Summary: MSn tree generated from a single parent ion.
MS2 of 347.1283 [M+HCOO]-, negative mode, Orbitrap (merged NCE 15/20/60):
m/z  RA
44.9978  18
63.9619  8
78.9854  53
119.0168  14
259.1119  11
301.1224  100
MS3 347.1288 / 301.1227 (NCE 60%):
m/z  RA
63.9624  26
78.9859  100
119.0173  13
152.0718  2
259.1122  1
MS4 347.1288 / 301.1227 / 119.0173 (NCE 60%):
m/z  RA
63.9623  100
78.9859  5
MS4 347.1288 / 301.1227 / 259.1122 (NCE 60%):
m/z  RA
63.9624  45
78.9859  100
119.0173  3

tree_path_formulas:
C14H23N2O6S-, minus CH2O2 gives C13H21N2O4S-, minus C9H14N2O2 gives C4H7O2S-
C14H23N2O6S-, minus CH2O2 gives C13H21N2O4S-, minus C2H2O gives C11H19N2O3S-
{"formula": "C13H22N2O4S", "smiles": "C1CCCN(C(C)=O)C1C(=O)NCC1(S(C)(=O)=O)CC1", "name": "1-acetyl-N-[(1-methanesulfonylcyclopropyl)methyl]piperidine-2-carboxamide"}
